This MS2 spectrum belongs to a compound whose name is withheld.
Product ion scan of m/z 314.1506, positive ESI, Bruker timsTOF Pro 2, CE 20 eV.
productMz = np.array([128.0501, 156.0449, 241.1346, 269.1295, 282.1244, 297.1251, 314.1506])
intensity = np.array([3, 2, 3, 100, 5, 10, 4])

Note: [M+H]+ assumed; M = 314.1506 - 1.0073 = 313.1433 Da.
Searched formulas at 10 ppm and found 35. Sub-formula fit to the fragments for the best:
C10H19N9OS 0.0 ppm, 96%
C10H25ClN5O2P -0.4 ppm, 91%
C9H21ClFN7O2 +1.3 ppm, 97%
C8H21FN7O3P +1.8 ppm, 100%
C17H19N3O3 +2.2 ppm, 100%
Tied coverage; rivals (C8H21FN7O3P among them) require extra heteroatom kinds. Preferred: C17H19N3O3, +2.2 ppm, RDBE 10.
Reading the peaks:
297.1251 C17H17N2O3+, loss of ammonia (H3N)
282.1244 C16H16N3O2+, loss of methanol (CH4O)
269.1295 C16H17N2O2+, loss of formamide (or NH3 + CO) (CH3NO)
128.0501 C9H6N+, loss of C8H14N2O3
Portions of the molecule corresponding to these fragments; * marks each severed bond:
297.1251 *C(=O)C1(COC)CCCN1C(=O)c1nccc2ccccc12
282.1244 *CC1(C(N)=O)CCCN1C(=O)c1nccc2ccccc12
269.1295 *C1(COC)CCCN1C(=O)c1nccc2ccccc12
128.0501 *c1nccc2ccccc12
In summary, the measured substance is COCC1(C(N)=O)CCCN1C(=O)c1nccc2ccccc12, of composition C17H19N3O3.
